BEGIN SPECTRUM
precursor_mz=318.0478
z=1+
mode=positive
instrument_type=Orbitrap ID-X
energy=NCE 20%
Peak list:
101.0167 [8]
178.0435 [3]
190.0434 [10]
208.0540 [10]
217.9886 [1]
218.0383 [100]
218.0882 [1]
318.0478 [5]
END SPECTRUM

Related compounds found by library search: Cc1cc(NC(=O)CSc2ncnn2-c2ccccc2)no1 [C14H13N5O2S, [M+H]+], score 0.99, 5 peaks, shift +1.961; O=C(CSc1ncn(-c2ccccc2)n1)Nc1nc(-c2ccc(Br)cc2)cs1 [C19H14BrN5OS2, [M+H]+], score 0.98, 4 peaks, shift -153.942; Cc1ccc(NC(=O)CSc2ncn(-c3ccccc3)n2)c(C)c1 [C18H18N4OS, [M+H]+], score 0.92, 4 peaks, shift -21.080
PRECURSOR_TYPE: [M+H]+
Best-fit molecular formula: C13H11N5OS2
Deduced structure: O=C(CSc1ncn(-c2ccccc2)n1)Nc1nccs1
